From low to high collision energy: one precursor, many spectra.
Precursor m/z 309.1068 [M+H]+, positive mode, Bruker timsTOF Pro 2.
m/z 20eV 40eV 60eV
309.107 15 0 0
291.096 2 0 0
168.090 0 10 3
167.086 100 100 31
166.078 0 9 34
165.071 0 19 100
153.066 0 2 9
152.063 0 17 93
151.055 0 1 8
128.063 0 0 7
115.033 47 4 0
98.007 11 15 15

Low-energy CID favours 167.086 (C13H11+), whereas high-energy CID favours 165.071 (C13H9+).
- Which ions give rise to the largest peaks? 167.086 C13H11+, 165.071 C13H9+, 115.033 C4H7N2S+, 98.007 C4H4NS+
- What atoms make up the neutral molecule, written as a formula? C18H16N2OS
- Annotation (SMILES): O=C(NCc1nccs1)C(c1ccccc1)c1ccccc1
- What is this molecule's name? 2,2-diphenyl-N-[(1,3-thiazol-2-yl)methyl]acetamide
